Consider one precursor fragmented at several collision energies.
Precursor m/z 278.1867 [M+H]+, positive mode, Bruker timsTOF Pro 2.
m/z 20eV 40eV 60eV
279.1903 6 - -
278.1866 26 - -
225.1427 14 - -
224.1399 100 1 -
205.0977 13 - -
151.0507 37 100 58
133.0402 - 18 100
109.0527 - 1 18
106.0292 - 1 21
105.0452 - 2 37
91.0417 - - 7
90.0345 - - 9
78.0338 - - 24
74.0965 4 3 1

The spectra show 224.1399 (C11H18N3O2+) as the strongest signal at low energy, with 133.0402 (C7H5N2O+) taking its place at high energy.
Question: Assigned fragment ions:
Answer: 224.1399 C11H18N3O2+; 205.0977 C11H13N2O2+; 151.0507 C7H7N2O2+; 133.0402 C7H5N2O+; 109.0527 C6H7NO+; 106.0292 C6H4NO+; 105.0452 C6H5N2+; 78.0338 C5H4N+
Question: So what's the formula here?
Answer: C15H23N3O2
Question: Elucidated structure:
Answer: C(NC(=O)N(CC)CC)c1ccc(OCC2CC2)nc1
